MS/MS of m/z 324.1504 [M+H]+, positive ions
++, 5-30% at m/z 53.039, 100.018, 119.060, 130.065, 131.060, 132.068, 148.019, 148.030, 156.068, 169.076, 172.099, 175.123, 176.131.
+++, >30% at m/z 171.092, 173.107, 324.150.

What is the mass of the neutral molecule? 323.1434
Deduce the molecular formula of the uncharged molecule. C19H18FN3O
Write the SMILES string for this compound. N#Cc1ccc(C(=O)Nc2ccccc2N2CCCCC2)c(F)c1
Instrument: Orbitrap ID-X, MSn scans merged into one pseudo-MS2
Collision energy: NCE 20/40/45/60 merged
